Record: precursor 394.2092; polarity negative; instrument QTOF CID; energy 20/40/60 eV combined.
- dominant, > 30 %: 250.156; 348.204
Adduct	[M+HCOO]-
Neutral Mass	349.2114
Candidate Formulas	C17H35NO2S2 (+0.2 ppm), C17H27N5O3 (-1.1 ppm), C16H31NO7 (+2.7 ppm), C16H32ClN3O3 (-6.4 ppm), C15H24FN9 (-8.2 ppm); 18 CHNOPSFCl formulas within 10 ppm
Formula	C17H27N5O3
Smiles	Cc1nonc1CC(=O)NC1CCN(C2CCNC2=O)CC(C)(C)C1
